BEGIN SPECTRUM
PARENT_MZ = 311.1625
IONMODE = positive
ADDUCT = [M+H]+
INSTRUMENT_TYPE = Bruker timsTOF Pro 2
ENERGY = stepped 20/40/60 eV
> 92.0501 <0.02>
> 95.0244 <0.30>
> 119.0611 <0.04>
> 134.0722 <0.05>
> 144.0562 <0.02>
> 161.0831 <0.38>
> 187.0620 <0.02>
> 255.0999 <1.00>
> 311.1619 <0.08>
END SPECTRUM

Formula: C16H18N6O
Smiles: CC(C)(C)n1cc(C(=O)Nc2cccc(-c3nnc[nH]3)c2)cn1
